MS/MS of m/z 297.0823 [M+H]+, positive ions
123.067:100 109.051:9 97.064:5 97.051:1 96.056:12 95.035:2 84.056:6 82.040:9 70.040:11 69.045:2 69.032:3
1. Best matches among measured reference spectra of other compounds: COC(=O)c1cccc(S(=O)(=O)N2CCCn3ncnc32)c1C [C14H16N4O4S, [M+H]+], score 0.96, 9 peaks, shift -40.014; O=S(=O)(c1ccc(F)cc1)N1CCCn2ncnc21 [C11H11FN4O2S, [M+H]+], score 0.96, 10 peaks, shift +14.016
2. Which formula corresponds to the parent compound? C12H13FN4O2S
3. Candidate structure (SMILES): Cc1ccc(F)cc1S(=O)(=O)N1CCCn2ncnc21
4. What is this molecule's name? 4-(5-fluoro-2-methylbenzenesulfonyl)-4H,5H,6H,7H-[1,2,4]triazolo[1,5-a]pyrimidine
5. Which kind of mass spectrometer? Bruker timsTOF Pro 2
6. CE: 60 eV
7. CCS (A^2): 158.1
